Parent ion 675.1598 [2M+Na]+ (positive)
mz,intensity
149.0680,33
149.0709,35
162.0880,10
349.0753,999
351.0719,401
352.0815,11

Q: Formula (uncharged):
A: C15H19ClN2O2S
Q: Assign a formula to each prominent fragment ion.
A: 149.0709 C8H9N2O+, 149.0680 C6H10N2NaO+
Q: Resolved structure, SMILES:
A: CC(Sc1cccc(Cl)c1)C(=O)N1CCCC(C(N)=O)C1
Q: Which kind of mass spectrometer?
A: Bruker timsTOF Pro 2
Q: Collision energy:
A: 20/40/60 eV combined
Q: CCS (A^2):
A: 242.4
